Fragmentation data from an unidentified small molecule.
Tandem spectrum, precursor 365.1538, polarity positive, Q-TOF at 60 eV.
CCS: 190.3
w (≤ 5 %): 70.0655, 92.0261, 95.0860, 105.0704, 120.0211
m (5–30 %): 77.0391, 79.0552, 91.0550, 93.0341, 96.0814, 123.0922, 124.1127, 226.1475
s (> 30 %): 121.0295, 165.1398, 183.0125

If [M+H]+ is correct, the neutral compound is 365.1538 - 1.0073 = 364.1465 Da.
Against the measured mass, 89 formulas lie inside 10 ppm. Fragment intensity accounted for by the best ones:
C11H24N8O2S2 +0.4 ppm, 100%
C19H20N6S -1.4 ppm, 100%
C13H19F3N6O3 -1.5 ppm, 100%
C16H18F2N6O2 +1.6 ppm, 100%
C18H24N2O4S +2.3 ppm, 100%
Coverage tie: C18H24N2O4S and C19H20N6S. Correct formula C18H24N2O4S, mass error +2.3 ppm, RDBE 8.
Fragment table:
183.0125 C8H7O3S+, loss of C10H18N2O
165.1398 C10H17N2+, loss of C8H8O4S
124.1127 C8H14N+, loss of C10H11NO4S
93.0341 C6H5O+, loss of C12H20N2O3S
79.0552 C6H7+, loss of C12H18N2O4S
Likely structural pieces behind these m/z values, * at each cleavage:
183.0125 *C(=O)c1ccc(S(C)(=O)=O)cc1
79.0552 *c1ccc(*)cc1
Verdict: CC(=O)N1CCCC1C1CCCN1C(=O)c1ccc(S(C)(=O)=O)cc1 (formula C18H24N2O4S).
